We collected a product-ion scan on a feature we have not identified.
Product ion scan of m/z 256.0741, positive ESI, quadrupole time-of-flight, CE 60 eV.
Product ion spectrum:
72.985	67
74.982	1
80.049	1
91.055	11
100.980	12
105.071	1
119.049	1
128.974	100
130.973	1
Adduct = [M+H-H2O]+
Formula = C12H16ClNO4
Smiles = CCC(CC)(CNC(=O)c1ccc(Cl)o1)C(=O)O
